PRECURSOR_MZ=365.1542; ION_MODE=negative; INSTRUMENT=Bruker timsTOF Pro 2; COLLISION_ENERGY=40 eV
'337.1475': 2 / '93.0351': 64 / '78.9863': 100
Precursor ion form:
[M-H]-
What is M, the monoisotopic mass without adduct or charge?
366.1613
Possible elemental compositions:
C16H20F2N6O2 (-0.3 ppm), C18H26N2O4S (+0.4 ppm), C11H23F5N6S (-2.8 ppm), C16H23FN6OS (-6.4 ppm), C21H28ClFS (+8.3 ppm); 74 CHNOPSFCl formulas within 10 ppm
Best-fit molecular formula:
C18H26N2O4S
Top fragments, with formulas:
93.0351 C6H5O-; 78.9863 CH3O2S-
Calc. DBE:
7
Connectivity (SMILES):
O=S(C)(=O)CC1(CNC(=O)N2CCC(Oc3ccccc3)CC2)CC1
